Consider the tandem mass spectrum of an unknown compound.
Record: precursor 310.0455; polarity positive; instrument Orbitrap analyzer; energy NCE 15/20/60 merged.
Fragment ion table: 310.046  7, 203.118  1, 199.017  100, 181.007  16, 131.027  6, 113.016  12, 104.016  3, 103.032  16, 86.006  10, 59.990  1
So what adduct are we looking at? [M+H]+
Annotated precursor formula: C13H10F2N3O2S+
Fragment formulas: 199.017 C10H2FN3O+; 181.007 C7H5N2O2S+; 113.016 C4H5N2S+
Which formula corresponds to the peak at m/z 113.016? C4H5N2S+
Best-fit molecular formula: C13H9F2N3O2S
Please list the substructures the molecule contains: amide, thioether, benzene ring, pyrimidine, aryl fluoride
Molecular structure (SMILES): O=C(Nc1c(F)cccc1F)c1cnc2n(c1=O)CCS2
